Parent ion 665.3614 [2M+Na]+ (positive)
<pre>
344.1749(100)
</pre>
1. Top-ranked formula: C17H24FN3O2
2. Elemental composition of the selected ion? C34H48F2N6NaO4+
3. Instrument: Bruker timsTOF Pro 2
4. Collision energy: 40 eV
5. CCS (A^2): 252.8
